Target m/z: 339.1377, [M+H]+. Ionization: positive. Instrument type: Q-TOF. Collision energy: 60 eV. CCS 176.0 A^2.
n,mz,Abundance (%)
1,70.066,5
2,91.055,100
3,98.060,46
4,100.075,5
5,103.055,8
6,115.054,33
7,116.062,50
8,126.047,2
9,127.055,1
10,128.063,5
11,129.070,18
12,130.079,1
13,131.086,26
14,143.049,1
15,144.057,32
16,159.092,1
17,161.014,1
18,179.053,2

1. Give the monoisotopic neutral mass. 338.1300
2. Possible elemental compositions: C16H22N2O4S (+1.2 ppm), C13H21ClF2N4O2 (-5.0 ppm), C10H22ClF3N4O3 (-8.4 ppm); 65 CHNOPSFCl formulas within 10 ppm
3. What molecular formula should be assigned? C16H22N2O4S
4. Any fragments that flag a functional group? 91.055 = benzyl/tropylium
5. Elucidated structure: CC1OCCN(S(=O)(=O)c2ccc3c(c2)CCCC3)C1C(N)=O
